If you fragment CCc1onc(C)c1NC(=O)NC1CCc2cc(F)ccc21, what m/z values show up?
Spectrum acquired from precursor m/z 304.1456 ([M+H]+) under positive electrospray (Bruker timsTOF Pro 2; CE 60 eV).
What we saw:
Masse 83.030 Int. 0.036
Masse 89.039 Int. 0.023
Masse 100.076 Int. 0.021
Masse 109.045 Int. 0.603 <C7H6F+>
Masse 110.061 Int. 0.022
Masse 115.055 Int. 1.000 <C9H7+>
Masse 133.045 Int. 0.527 <C9H6F+>
Masse 135.061 Int. 0.821 <C9H8F+>
